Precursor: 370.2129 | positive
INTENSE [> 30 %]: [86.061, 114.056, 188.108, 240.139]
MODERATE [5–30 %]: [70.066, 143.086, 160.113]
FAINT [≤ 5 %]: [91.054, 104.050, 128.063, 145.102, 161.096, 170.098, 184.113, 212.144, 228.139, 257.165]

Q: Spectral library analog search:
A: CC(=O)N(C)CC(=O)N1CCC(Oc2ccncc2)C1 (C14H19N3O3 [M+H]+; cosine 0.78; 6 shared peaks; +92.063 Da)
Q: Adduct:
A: [M+H]+
Q: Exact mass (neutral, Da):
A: 369.2052
Q: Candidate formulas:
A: C13H29ClFN7O2 (+0.3 ppm), C21H27N3O3 (+1.0 ppm), C16H28ClN7O (+3.4 ppm); 46 CHNOPSFCl formulas within 10 ppm
Q: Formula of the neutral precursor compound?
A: C21H27N3O3
Q: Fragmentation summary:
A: 240.139 C16H18NO+; 188.108 C12H14NO+; 114.056 C5H8NO2+
Q: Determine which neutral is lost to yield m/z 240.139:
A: C5H10N2O2
Q: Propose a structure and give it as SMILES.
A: n1c(C2CCCN2C(=O)CN(C)C(C)=O)oc(C(C)C)c1-c1ccccc1
Q: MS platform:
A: Bruker timsTOF Pro 2
Q: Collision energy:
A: 40 eV
Q: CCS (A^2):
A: 186.4
